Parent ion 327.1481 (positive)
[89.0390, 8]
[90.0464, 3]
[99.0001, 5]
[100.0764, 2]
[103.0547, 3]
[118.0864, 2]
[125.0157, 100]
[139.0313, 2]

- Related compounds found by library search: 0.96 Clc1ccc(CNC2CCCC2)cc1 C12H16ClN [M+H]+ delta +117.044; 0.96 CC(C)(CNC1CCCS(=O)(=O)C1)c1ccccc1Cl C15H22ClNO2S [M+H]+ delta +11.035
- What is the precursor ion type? [M+H]+
- Formula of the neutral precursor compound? C16H23ClN2O3
- Fragmentation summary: 125.0157 C7H6Cl+, 89.0390 C7H5+
- Any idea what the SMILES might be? CC(C)C(NC(=O)N1CCOC(CO)C1)c1ccccc1Cl
- Instrument: Bruker timsTOF Pro 2
- Energy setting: 60 eV
- CCS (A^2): 173.6
